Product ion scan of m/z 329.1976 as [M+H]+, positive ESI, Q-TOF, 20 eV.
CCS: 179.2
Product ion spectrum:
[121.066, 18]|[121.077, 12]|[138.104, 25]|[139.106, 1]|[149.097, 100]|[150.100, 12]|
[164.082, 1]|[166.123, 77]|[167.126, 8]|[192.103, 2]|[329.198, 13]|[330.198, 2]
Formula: C18H24N4O2
Name: 1-[2-(2-ethoxyphenyl)ethyl]-3-(4,5,6,7-tetrahydro-1H-indazol-6-yl)urea
Smiles: CCOc1ccccc1CCNC(=O)NC1CCc2cn[nH]c2C1
